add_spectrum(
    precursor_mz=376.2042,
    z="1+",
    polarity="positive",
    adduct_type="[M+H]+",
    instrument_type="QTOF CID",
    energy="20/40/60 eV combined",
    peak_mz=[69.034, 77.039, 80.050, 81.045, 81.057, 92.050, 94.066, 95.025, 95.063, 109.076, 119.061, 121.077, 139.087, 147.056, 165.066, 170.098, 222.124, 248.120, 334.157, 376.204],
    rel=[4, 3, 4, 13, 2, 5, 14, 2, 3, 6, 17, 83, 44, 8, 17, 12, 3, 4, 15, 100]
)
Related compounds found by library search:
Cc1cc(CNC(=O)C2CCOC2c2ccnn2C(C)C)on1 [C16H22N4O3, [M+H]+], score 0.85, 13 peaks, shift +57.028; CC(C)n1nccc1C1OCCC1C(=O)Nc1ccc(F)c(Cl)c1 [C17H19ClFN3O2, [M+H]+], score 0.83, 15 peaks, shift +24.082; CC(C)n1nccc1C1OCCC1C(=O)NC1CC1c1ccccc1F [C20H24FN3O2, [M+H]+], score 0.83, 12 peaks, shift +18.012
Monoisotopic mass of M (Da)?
375.1958
Predicted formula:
C20H26FN3O3
Which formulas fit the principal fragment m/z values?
334.157 C17H21FN3O3+, 170.098 C9H13FNO+, 147.056 C8H7N2O+, 109.076 C6H9N2+, 94.066 C6H8N+, 92.050 C6H6N+, 81.045 C4H5N2+, 69.034 C4H5O+
2D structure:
CC(CNC(=O)C1CCOC1c1ccnn1C(C)C)Oc1ccccc1F
Putative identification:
(2S,3S)-N-[2-(2-fluorophenoxy)propyl]-2-[1-(propan-2-yl)-1H-pyrazol-5-yl]oxolane-3-carboxamide
